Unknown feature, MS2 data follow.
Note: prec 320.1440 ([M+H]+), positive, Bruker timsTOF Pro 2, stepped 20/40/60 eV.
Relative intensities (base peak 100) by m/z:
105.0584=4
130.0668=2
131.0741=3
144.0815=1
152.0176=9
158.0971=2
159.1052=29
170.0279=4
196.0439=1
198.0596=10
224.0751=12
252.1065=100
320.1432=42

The [M+H]+ assignment implies a neutral mass of 320.1440 - 1.0073 = 319.1367 Da.
Candidates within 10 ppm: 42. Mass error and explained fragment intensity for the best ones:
C13H22FN3O3S +0.4 ppm, 98%
C14H26NO3PS -1.2 ppm, 97%
C14H15F2N7 +3.2 ppm, 94%
C16H21N3O2S +4.0 ppm, 99%
C11H22ClN7S +6.7 ppm, 88%
Assigned: C16H21N3O2S; ppm error +4.0; rings + double bonds 8.
Fragment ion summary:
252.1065 C13H18NO2S+, loss of C3H4N2
224.0751 C11H14NO2S+, loss of C5H8N2
198.0596 C9H12NO2S+, loss of C7H10N2
170.0279 C7H8NO2S+, loss of C9H14N2
159.1052 C11H13N+, loss of C5H9N2O2S
152.0176 C7H6NOS+, loss of C9H16N2O
105.0584 C7H7N+, loss of C9H15N2O2S
Product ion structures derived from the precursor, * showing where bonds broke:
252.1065 *C1CCN(c2ccc(S(=O)(=O)CC)cc2)CC1
159.1052 *c1ccc(N2CCC(*)CC2)cc1
The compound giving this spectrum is 1-[4-(ethanesulfonyl)phenyl]-4-(1H-imidazol-1-yl)piperidine, C16H21N3O2S, SMILES CCS(=O)(=O)c1ccc(N2CCC(n3ccnc3)CC2)cc1.
